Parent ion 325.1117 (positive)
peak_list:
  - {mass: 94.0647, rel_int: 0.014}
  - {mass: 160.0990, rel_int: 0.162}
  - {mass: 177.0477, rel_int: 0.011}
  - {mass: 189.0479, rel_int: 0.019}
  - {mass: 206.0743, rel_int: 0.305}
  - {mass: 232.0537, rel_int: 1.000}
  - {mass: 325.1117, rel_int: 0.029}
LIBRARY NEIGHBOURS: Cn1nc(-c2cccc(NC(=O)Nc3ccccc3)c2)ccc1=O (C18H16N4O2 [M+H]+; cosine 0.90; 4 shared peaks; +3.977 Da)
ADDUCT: [M+H]+
CANDIDATE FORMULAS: C17H16N4OS (-0.2 ppm), C17H22ClO2P (-0.5 ppm), C15H18FN2O3P (+1.6 ppm), C14H23ClFO3P (-4.1 ppm); 30 CHNOPSFCl formulas within 5 ppm
FORMULA: C17H16N4OS
SMILES: O=C(NCCc1csc(-c2ccccn2)n1)Nc1ccccc1
INSTRUMENT: Orbitrap ID-X
COLLISION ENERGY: 20% (normalized)
